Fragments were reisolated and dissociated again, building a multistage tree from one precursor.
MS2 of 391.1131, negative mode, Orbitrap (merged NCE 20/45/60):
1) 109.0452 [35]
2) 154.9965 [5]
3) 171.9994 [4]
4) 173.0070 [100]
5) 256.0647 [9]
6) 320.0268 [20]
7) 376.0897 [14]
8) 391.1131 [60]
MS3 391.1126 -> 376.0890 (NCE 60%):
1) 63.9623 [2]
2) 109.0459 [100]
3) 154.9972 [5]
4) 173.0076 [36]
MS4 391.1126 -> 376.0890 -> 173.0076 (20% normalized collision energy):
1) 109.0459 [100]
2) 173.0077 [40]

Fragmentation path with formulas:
C19H20FN2O4S- -(CH3)-> C18H17FN2O4S- -(C11H11N2O2)-> C7H6FO2S-
1. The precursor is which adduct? [M-H]-
2. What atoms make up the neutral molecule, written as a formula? C19H21FN2O4S
3. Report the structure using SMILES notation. Cc1cc(F)ccc1S(=O)(=O)Nc1ccc2c(c1)N(C)C(=O)C(C)(C)CO2
